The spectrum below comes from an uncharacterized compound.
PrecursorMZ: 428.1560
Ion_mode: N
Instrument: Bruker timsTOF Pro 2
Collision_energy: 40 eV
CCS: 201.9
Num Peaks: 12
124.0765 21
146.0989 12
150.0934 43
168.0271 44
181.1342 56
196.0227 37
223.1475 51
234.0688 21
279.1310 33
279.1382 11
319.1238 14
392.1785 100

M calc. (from [M+Cl]-): 428.1560 - 34.9694 = 393.1866 Da
Elemental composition C20H25F2N3O3 (+0.5 ppm, RDBE 9), picked from 81 formulas within 10 ppm.
Interpreting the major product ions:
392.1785 C20H24F2N3O3-, loss of hydrogen chloride (ClH)
279.1310 C15H17F2N2O-, loss of C5H8ClNO2
181.1342 C10H17N2O-, loss of C10H8ClF2NO2
168.0271 C8H4F2NO-, loss of C12H21ClN2O2
124.0765 C7H10NO-, loss of C13H15ClF2N2O2
Substructures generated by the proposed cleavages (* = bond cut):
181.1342 *NCC12CC(*)(C1)C1(CCNCC1)O2
168.0271 *C(=O)NCc1cc(F)cc(F)c1
The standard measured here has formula C20H25F2N3O3 and structure CC(=O)NCC12CC(C(=O)NCc3cc(F)cc(F)c3)(C1)C1(CCNCC1)O2.
